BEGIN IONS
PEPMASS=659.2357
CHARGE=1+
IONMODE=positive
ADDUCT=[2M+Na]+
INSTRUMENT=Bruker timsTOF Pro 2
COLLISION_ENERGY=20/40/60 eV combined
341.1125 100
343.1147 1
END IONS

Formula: C17H14N6O
Precursor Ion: C34H28N12NaO2+
